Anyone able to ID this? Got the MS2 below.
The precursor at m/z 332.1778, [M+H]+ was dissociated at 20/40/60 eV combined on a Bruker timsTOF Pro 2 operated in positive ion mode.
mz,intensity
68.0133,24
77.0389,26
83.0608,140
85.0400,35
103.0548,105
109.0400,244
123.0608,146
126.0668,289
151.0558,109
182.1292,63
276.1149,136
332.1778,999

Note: [M+H]+ assumed; M = 332.1778 - 1.0073 = 331.1705 Da.
Mass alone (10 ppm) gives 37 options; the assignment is C18H22FN3O2, error +2.8 ppm, RDBE 9.
Subformula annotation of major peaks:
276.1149 C14H15FN3O2+, loss of butene (C4H8)
182.1292 C9H16N3O+, loss of C9H7FO
151.0558 C9H8FO+, loss of C9H15N3O
123.0608 C8H8F+, loss of C10H15N3O2
109.0400 C5H5N2O+, loss of C13H18FNO
103.0548 C8H7+, loss of C10H16FN3O2
83.0608 C4H7N2+, loss of C14H16FNO2
Give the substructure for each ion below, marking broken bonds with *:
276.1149 *n1ncc(C(=O)NC2c3cccc(F)c3OC2C)c1C
182.1292 *NC(=O)c1cnn(CC(C)C)c1C
151.0558 *C1c2cccc(F)c2OC1C
109.0400 *C(=O)c1cnn(*)c1C
The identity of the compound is Cc1c(C(=O)NC2c3cccc(F)c3OC2C)cnn1CC(C)C, formula C18H22FN3O2.
